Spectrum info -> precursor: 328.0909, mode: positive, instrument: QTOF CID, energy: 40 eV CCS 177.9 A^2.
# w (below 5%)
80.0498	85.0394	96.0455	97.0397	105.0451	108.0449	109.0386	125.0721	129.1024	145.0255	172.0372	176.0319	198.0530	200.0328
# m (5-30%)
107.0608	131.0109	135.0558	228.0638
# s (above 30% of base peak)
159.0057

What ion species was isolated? [M+H]+. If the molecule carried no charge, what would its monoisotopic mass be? 327.0831. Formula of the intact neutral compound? C14H12F3N3O3. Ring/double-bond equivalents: 9. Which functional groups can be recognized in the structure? amide, benzene ring, pyrazole, aryl fluoride. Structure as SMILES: C1(NC(=O)c2cc(F)c(F)c(F)c2)COCC1Oc1cn[nH]c1.
